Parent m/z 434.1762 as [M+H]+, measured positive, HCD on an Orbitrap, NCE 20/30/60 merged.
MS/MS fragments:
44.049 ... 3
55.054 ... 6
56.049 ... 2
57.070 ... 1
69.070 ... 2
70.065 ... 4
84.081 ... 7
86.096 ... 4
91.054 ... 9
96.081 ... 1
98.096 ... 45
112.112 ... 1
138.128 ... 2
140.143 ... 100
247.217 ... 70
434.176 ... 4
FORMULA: C23H29Cl2N3O
NAME: NAcM-OPT
SMILES: CCCCN1CCC(N(Cc2ccccc2)C(=O)Nc2ccc(Cl)c(Cl)c2)CC1
